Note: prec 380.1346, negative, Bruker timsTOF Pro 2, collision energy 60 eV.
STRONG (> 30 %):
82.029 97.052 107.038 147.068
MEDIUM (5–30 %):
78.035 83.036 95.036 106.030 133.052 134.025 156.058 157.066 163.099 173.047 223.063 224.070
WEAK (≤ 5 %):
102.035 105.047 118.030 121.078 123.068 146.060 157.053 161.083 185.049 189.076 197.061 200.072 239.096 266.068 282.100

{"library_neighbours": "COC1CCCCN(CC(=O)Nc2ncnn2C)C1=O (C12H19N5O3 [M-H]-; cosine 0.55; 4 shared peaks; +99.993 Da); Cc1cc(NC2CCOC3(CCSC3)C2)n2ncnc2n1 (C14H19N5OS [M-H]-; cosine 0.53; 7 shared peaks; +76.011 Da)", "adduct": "[M-H]-", "neutral_mass": "381.1413", "formula": "C17H18F3N5O2", "fragments": "224.070 C12H9F3N-; 173.047 C8H5N4O-; 163.099 C8H11N4-; 147.068 C7H7N4-; 134.025 C7H4NO2-; 97.052 C3H5N4-; 95.036 C3H3N4-; 82.029 C4H4NO-", "smiles": "c1cc(OCC(F)(F)F)ccc1NC(=O)C1=C(C)N(C)c2ncnn2C1C"}
